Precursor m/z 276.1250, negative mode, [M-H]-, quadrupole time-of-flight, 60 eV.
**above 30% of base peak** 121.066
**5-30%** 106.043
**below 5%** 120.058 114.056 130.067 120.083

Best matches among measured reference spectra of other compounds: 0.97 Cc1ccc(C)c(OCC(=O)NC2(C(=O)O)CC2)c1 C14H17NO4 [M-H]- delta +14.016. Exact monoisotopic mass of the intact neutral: 277.1314. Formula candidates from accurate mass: C8H16F5N5 (-1.1 ppm), C16H15N5 (-1.7 ppm), C15H19NO4 (+3.1 ppm), C13H16FN5O (-5.8 ppm), C16H20FNS (+8.0 ppm); 17 CHNOPSFCl formulas within 10 ppm. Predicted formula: C15H19NO4. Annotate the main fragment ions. 121.066 C8H9O-, 120.058 C8H8O-, 106.043 C7H6O-. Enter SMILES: Cc1ccc(C)c(OCC(=O)NC2CC(C(=O)O)C2)c1.
